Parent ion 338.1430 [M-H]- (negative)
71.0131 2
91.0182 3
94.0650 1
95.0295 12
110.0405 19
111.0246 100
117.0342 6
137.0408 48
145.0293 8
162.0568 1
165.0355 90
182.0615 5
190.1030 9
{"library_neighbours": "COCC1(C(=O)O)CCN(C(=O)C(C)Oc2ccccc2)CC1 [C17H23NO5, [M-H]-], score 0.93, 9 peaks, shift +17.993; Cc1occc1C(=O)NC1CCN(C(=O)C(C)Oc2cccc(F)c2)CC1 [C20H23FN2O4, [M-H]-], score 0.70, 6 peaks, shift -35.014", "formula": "C17H22FNO5", "groups": "carboxylic acid, amide, methoxy, benzene ring, piperidine, aryl fluoride", "smiles": "COCC1(C(=O)O)CCN(C(=O)C(C)Oc2cccc(F)c2)CC1", "name": "1-[2-(3-fluorophenoxy)propanoyl]-4-(methoxymethyl)piperidine-4-carboxylic acid", "instrument": "Bruker timsTOF Pro 2", "collision_energy": "40 eV", "ccs": "194.6"}
